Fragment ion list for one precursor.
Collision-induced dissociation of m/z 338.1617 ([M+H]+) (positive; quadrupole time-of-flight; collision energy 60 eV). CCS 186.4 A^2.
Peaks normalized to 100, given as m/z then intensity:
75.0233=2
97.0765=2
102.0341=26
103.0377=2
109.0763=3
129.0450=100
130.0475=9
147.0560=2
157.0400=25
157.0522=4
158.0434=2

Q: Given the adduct [M+H]+, what is the neutral mass? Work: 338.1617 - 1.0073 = 337.1544 Da.
Accurate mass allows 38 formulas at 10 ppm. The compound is C18H19N5O2 (+1.6 ppm, 12 rings plus double bonds).
The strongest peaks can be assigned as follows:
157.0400 C9H5N2O+, loss of C9H15N3O
129.0450 C8H5N2+, loss of C10H15N3O2
109.0763 C6H9N2+, loss of C12H11N3O2
102.0341 C7H4N+, loss of C11H16N4O2
Give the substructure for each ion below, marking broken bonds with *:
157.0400 *C(=O)c1ccc2nccnc2c1
129.0450 *c1ccc2nccnc2c1
109.0763 *C(*)c1cn(C)nc1C
Matched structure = N-[(2R,3S)-2-(1,3-dimethyl-1H-pyrazol-4-yl)oxolan-3-yl]quinoxaline-6-carboxamide, C18H19N5O2, Cc1nn(C)cc1C1OCCC1NC(=O)c1ccc2nccnc2c1
